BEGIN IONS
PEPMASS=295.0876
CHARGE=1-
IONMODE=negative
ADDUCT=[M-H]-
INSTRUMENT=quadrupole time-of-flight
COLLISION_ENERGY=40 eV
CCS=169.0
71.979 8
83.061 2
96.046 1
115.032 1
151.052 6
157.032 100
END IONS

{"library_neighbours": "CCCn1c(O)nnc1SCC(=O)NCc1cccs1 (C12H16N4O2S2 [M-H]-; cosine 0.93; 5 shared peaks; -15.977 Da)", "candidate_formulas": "C12H14ClFN6 (-1.3 ppm), C12H16N4O3S (+1.9 ppm), C9H14F2N4O5 (+5.6 ppm); 40 CHNOPSFCl formulas within 10 ppm", "formula": "C12H16N4O3S", "groups": "amide, thioether, furan", "smiles": "CCCn1c(O)nnc1SCC(=O)NCc1ccco1"}
